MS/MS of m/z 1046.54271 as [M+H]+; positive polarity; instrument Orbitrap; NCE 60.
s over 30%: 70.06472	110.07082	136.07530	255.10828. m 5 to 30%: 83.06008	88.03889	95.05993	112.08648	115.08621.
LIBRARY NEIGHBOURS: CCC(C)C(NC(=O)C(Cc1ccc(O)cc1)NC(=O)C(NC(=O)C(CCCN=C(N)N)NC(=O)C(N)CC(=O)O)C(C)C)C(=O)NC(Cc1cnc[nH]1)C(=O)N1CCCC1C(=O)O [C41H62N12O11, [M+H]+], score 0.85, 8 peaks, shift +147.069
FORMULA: C50H71N13O12
FRAGMENTS: 255.10828 C10H15N4O4+; 136.07530 C8H10NO+; 110.07082 C5H8N3+; 88.03889 C3H6NO2+; 83.06008 C4H7N2+; 70.06472 C4H8N+
CLASS: Amino acids, peptides, and analogues
SMILES: N(C(=O)C1CCCN1C(=O)C(Cc1cnc[nH]1)NC(=O)C(NC(=O)C(Cc1ccc(O)cc1)NC(=O)C(NC(=O)C(CCCN=C(N)N)NC(=O)C(N)CC(=O)O)C(C)C)C(C)CC)C(Cc1ccccc1)C(=O)O
NAME: Angiotensin ii
